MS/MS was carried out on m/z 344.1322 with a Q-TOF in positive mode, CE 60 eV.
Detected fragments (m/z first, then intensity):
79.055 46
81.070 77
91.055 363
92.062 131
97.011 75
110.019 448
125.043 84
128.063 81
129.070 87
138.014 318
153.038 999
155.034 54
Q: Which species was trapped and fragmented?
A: [M+H]+
Q: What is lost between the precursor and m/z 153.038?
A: C11H13NO2
Q: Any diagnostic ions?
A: 91.055 = benzyl/tropylium
Q: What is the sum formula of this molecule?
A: C19H21NO3S
Q: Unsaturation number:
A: 10
Q: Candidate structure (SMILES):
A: CCc1sc(C(=O)N2CC(C(=O)O)C(c3ccccc3)C2)cc1C
